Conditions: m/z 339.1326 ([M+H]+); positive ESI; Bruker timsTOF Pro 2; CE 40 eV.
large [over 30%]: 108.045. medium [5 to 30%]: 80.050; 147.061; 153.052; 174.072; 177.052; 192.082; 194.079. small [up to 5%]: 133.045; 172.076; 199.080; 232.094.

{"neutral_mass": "338.1242", "precursor_ion": "C17H18F3N2O2+", "formula": "C17H17F3N2O2", "rdbe": "9", "smiles": "Cc1cc[nH]c1C(=O)N1CC(O)CC1c1ccccc1C(F)(F)F"}
